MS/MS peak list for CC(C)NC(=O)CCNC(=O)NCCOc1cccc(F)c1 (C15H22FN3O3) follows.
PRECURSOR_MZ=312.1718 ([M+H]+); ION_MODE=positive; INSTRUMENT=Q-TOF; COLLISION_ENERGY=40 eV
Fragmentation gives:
70.031   4% C3H4NO+
72.046   10% C3H6NO+
86.061   2% C4H8NO+
87.057   5% C3H7N2O+
97.041   7%
98.025   31%
102.092   11% C5H12NO+
113.108   12% C6H13N2+
114.092   100% C6H12NO+
115.051   53% C4H7N2O2+
131.119   61% C6H15N2O+
139.056   5% C8H8FO+
140.082   2% C6H10N3O+
141.066   6%
156.082   23% C8H11FNO+
157.098   62% C7H13N2O2+
CCS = 176.1
